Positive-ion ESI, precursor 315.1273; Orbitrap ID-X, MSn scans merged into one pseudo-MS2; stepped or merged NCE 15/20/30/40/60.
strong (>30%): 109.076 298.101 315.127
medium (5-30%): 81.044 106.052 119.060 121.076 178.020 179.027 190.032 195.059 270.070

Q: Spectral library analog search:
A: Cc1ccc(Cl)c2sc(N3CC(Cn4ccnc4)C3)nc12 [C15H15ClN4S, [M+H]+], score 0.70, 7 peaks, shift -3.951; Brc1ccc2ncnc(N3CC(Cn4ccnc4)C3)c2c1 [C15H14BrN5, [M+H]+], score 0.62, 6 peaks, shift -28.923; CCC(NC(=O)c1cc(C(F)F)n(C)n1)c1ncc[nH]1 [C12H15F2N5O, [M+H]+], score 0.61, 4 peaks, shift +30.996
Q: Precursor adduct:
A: [M+H]+
Q: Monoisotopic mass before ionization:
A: 314.1201
Q: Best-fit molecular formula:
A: C16H18N4OS
Q: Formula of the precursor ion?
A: C16H19N4OS+
Q: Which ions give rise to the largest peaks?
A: 298.101 C16H16N3OS+, 270.070 C14H12N3OS+, 190.032 C10H8NOS+, 121.076 C7H9N2+, 109.076 C6H9N2+
Q: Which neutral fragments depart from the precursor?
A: H3N (ammonia) to 298.101
Q: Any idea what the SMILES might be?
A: CCOc1ccc2nc(N3CC(Cn4ccnc4)C3)sc2c1
